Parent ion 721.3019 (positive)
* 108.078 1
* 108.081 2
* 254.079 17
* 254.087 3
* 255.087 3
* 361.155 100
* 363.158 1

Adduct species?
[2M+H]+
Neutral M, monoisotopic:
360.1474
From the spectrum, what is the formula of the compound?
C22H20N2O3
Assign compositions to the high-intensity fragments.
361.155 C22H21N2O3+
Structure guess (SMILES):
O=C(CNC(=O)c1ccc(Oc2ccccc2)cc1)NCc1ccccc1
MS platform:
Bruker timsTOF Pro 2
CE:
20 eV
Collision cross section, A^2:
275.7
